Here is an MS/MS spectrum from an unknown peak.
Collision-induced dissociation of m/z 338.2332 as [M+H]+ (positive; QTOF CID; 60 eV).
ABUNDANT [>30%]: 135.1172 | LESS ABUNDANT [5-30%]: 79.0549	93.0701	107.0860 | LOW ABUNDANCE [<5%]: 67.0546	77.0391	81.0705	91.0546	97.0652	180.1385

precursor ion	C19H32NO4+
fragments	135.1172 C10H15+; 107.0860 C8H11+; 93.0701 C7H9+
formula	C19H31NO4
rdbe	5
groups	amide, alcohol
smiles	O=C(NCC1(OCCO)CCOCC1)C12CC3CC(CC(C3)C1)C2
